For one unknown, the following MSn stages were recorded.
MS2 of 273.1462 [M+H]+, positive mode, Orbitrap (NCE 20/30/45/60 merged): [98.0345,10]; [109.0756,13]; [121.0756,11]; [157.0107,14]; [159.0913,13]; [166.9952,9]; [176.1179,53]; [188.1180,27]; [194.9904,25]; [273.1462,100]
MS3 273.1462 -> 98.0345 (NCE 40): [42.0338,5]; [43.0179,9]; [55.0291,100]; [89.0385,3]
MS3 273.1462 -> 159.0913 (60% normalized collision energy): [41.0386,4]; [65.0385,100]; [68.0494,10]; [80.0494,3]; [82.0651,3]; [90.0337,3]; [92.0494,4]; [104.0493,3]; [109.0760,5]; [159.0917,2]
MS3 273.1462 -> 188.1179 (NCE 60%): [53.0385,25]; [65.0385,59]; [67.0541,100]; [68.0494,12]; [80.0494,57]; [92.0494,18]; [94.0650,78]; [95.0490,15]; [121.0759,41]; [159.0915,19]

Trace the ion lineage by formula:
C13H17N6O+ -(C10H13N3)-> C3H4N3O+
C13H17N6O+ -(C3H6N4O)-> C10H11N2+
C13H17N6O+ -(C2H3N3O)-> C11H14N3+
- Anyone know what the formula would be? C13H16N6O
- Canonical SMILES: C1CCc2c1nc(C1CC1)nc2NCc1n[nH]c(=O)[nH]1
